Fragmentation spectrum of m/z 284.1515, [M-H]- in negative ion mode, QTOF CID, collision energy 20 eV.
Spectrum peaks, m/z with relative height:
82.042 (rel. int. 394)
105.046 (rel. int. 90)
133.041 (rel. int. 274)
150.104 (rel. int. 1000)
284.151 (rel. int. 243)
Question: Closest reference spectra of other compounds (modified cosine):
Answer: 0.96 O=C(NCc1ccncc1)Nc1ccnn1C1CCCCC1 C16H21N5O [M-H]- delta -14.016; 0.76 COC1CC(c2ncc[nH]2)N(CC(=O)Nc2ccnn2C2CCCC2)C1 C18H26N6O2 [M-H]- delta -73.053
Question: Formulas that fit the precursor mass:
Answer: C15H19N5O (-0.6 ppm), C13H24N3O2P (-6.4 ppm), C9H24ClN5O3 (+7.0 ppm), C8H24N5O4P (+7.7 ppm), C9H21F2N5O3 (-8.7 ppm); 14 CHNOPSFCl formulas within 10 ppm
Question: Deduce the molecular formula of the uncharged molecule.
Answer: C15H19N5O
Question: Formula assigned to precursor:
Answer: C15H18N5O-
Question: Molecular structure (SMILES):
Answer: O=C(NCc1ccncc1)Nc1ccnn1C1CCCC1
